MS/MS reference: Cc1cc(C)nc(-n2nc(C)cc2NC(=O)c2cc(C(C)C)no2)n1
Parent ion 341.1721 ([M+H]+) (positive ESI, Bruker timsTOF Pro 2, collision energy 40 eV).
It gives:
- strong (> 30 %): 110.061 [C6H8NO+] 125.071 [C6H9N2O+] 204.125 [C10H14N5+] 230.105 [C11H12N5O+]
- medium (5–30 %): 68.013 [C3H2NO+] 82.065 [C5H8N+] 107.061 [C6H7N2+] 108.056 [C5H6N3+] 123.080 163.099 187.099 [C10H11N4+] 203.117 214.110 [C11H12N5+] 217.110 [C11H13N4O+] 254.104
- weak (≤ 5 %): 136.087 148.051 174.103 216.126 271.132 [C13H15N6O+]
CCS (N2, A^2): 184.8
